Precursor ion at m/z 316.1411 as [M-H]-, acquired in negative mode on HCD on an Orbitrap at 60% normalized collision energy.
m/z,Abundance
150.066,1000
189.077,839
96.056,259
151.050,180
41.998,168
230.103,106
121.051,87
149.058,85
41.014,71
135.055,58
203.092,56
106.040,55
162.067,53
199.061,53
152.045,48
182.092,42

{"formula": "C15H19N5O3", "fragments": "230.103 C11H12N5O-, 203.092 C10H11N4O-, 189.077 C9H9N4O-, 150.066 C7H8N3O-, 149.058 C7H7N3O-, 106.040 C5H4N3-, 96.056 C4H6N3-, 41.998 CNO-", "smiles": "CCOCC(=O)Nc1cc(C)nn1-c1nc(=O)c2c([nH]1)CCC2"}
